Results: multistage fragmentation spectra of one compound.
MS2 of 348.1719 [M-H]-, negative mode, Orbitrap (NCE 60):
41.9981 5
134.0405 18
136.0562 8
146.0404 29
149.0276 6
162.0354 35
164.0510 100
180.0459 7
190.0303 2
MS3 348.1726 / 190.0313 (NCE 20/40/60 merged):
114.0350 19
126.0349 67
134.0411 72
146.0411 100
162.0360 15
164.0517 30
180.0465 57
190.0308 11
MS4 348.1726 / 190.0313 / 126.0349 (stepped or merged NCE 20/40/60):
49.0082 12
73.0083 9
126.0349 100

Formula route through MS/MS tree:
C18H23FN3O3-, minus C8H18N2O gives C10H5FNO2-, minus CHFO2 gives C9H4N-
1. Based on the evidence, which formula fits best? C18H24FN3O3
2. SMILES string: CC1(C)CN(CCNC(=O)C2CC(=O)Nc3cc(F)ccc32)CCO1
